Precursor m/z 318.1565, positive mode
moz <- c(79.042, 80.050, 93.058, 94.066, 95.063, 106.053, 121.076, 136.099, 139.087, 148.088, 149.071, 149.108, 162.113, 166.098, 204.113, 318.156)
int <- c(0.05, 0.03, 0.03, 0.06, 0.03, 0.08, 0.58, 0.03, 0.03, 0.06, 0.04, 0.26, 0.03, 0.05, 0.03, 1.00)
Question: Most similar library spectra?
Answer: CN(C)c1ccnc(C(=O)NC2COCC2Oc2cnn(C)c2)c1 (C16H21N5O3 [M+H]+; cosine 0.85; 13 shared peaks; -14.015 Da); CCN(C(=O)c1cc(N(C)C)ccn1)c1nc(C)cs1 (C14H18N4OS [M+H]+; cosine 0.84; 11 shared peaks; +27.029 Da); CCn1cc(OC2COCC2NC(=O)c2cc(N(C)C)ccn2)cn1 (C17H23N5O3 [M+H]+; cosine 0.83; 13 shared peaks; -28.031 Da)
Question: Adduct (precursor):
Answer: [M+H]+
Question: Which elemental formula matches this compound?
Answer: C15H19N5O3
Question: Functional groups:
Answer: amide; pyridine; pyrazole
Question: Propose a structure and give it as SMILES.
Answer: n1cc(OC2COCC2NC(=O)c2cc(N(C)C)ccn2)c[nH]1
Question: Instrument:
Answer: Bruker timsTOF Pro 2
Question: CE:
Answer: stepped 20/40/60 eV
Question: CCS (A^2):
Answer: 174.9
